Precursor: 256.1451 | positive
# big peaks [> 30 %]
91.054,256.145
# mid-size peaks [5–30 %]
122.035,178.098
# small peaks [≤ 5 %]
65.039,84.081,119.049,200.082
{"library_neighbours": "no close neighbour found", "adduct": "[M+H]+", "candidate_formulas": "C7H19ClFN7 (+1.5 ppm), C15H17N3O (+2.6 ppm), C14H22ClNO (-4.6 ppm), C7H21N5O3S (+5.1 ppm), C9H19F2N3O3 (-6.4 ppm); 11 CHNOPSFCl formulas within 10 ppm", "formula": "C15H17N3O", "fragments": "200.082 C11H10N3O+, 178.098 C9H12N3O+, 122.035 C5H4N3O+, 91.054 C7H7+", "smiles": "CC(C)CNc1oc(Cc2ccccc2)nc1C#N", "instrument": "Bruker timsTOF Pro 2", "collision_energy": "20/40/60 eV combined", "ccs": "166.6"}
